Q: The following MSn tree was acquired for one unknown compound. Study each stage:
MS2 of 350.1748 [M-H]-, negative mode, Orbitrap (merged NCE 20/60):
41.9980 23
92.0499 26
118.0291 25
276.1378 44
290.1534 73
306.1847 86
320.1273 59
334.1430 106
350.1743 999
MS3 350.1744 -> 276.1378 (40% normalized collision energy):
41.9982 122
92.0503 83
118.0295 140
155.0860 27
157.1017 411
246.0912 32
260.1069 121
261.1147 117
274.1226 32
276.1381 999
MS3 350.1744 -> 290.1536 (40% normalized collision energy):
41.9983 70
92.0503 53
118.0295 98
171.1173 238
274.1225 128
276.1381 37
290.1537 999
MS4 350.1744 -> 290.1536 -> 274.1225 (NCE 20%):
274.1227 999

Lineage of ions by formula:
C22H24NO3- -(C3H6O2)-> C19H18NO-
C22H24NO3- -(C2H4O2)-> C20H20NO- -(CH4)-> C19H16NO-
- Which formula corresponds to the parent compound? C22H25NO3
- Annotated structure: CC1(C)CCC(C)(C)c2cc(C(=O)Nc3ccc(C(=O)O)cc3)ccc21
